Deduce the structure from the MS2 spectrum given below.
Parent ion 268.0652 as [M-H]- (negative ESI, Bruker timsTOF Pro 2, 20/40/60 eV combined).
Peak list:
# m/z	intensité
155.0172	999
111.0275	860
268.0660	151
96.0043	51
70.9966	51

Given [M-H]-, one obtains M = 268.0652 + 1.0073 = 269.0725 Da.
23 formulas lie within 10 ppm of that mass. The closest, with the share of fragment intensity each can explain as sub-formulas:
C10H9F2N5O2 +0.2 ppm, 100%
C12H15NO4S +1.1 ppm, 100%
C9H16FNO5S -3.1 ppm, 100%
C7H16ClN5O2S +4.3 ppm, 100%
C9H13F2NO6 +5.1 ppm, 100%
Coverage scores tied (C12H15NO4S, C10H9F2N5O2); formula set to C12H15NO4S (+1.1 ppm, RDBE 6).
Assign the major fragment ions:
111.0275 C6H7S-, loss of C6H7NO4
96.0043 C5H4S-, loss of C7H10NO4
Possible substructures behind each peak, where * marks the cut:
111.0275 *c1csc(C)c1C
The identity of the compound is Cc1scc(C(=O)N2CCOCC2C(=O)O)c1C, formula C12H15NO4S.
